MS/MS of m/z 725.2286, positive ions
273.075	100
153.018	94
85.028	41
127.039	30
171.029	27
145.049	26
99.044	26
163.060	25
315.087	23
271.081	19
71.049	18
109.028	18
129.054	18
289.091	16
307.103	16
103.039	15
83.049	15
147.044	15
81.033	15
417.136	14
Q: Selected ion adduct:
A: [M+H]+
Q: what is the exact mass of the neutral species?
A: 724.2215
Q: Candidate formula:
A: C33H40O18
Q: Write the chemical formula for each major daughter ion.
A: 273.075 C15H13O5+, 153.018 C7H5O4+, 85.028 C4H5O2+
Q: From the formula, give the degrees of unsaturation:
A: 14
Q: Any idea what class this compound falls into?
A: Phenylpropanoids and polyketides > Flavonoids > Flavonoid glycosides
Q: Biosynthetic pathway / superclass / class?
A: Shikimates and Phenylpropanoids > Flavonoids > Flavanones
Q: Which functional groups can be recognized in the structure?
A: carboxylic acid, ester, ketone, phenol, alcohol, glycoside, benzene ring
Q: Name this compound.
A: Melitidin
Q: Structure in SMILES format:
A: O1C(C)C(O)C(O)C(O)C1OC1C(Oc2cc(O)c3c(c2)OC(c2ccc(O)cc2)CC3=O)OC(COC(=O)CC(C)(O)CC(=O)O)C(O)C1O
Q: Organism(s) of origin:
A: Citrus reticulata, Citrus deliciosa
Q: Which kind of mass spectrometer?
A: Orbitrap ID-X
Q: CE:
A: stepped or merged NCE 15/20/60
